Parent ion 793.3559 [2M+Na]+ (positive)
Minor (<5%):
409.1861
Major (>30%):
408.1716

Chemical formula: C21H27N3O2S
Note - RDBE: 10
Which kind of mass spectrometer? Bruker timsTOF Pro 2
Energy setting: 20 eV
